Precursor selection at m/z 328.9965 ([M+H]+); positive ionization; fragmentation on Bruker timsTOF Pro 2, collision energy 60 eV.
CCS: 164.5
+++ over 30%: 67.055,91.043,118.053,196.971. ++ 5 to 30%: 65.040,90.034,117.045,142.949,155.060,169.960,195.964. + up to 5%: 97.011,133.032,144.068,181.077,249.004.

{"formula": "C12H13BrN2O2S", "smiles": "c1(C#N)cc(Br)ccc1NC1CCCS(=O)(=O)C1"}
